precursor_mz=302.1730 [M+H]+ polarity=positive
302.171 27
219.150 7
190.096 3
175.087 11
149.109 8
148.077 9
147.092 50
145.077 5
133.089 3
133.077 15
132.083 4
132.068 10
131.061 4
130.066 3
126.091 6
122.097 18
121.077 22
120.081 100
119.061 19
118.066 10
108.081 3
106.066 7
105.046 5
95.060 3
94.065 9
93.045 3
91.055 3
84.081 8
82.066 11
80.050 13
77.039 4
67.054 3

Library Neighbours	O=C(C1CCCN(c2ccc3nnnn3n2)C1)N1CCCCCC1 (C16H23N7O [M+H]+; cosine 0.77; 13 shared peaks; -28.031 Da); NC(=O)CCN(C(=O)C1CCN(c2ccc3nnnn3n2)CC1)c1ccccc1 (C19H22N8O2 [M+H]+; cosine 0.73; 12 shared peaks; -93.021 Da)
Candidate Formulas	C14H19N7O (+2.0 ppm), C14H27N3S2 (+3.6 ppm), C8H24ClN7O3 (+9.3 ppm); 21 CHNOPSFCl formulas within 10 ppm
Formula	C14H19N7O
Smiles	O=C(NCC1CC1)C1CCCN(c2ccc3nnnn3n2)C1
Instrument	Bruker timsTOF Pro 2
Collision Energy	40 eV
Ccs	173.8
